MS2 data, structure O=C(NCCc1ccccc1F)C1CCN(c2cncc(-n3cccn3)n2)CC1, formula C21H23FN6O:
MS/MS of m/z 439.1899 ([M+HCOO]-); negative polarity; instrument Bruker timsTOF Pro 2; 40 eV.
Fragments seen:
big peaks, > 30 %: [118.066 [C8H8N-] 160.063 [C7H6N5-]]
mid-size peaks, 5–30 %: [116.050 [C8H6N-]]
small peaks, ≤ 5 %: [92.026 [C4H2N3-] 109.045 [C7H6F-] 373.176 [C21H21N6O-]]
